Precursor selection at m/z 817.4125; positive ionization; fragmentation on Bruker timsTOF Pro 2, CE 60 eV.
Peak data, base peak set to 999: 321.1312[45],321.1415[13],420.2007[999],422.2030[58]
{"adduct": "[2M+Na]+", "formula": "C21H27N5O3"}
